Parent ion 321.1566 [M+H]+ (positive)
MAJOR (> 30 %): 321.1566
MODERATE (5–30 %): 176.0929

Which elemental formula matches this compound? C16H16N8. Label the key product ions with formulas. 176.0929 C8H10N5+. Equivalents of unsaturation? 13. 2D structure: Cn1cnc2c(N3CCN(c4cnccc4C#N)CC3)ncnc21. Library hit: 3-[4-(9-methyl-9H-purin-6-yl)piperazin-1-yl]pyridine-4-carbonitrile. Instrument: Orbitrap ID-X. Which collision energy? NCE 20.
